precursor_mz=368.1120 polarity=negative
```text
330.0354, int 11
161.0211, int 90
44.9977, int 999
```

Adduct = [M+HCOO]-
Formula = C17H16F3NO2
Precursor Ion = C18H17F3NO4-
Smiles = c1(C(F)(F)F)cccc(OCCNC(=O)Cc2ccccc2)c1
Instrument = Orbitrap ID-X
Collision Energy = NCE 15%
